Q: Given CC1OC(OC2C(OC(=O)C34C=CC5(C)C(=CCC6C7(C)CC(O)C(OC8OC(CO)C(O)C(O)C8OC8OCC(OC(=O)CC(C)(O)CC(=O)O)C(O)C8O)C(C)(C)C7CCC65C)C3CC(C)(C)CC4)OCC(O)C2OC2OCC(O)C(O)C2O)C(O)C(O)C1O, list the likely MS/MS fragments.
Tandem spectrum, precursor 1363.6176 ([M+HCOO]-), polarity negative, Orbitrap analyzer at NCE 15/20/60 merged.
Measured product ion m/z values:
m/z (Th),int,label
487.3421,100,
71.0132,97,C3H3O2-
85.0288,82,C4H5O2-
131.0341,72,C5H7O4-
113.0236,66,C5H5O3-
101.0238,58,C4H5O3-
89.0238,53,C3H5O3-
125.0239,42,C6H5O3-
87.0082,39,C3H3O3-
439.3209,37,
73.0288,27,C3H5O2-
59.0133,25,C2H3O2-
191.0556,21,C7H11O6-
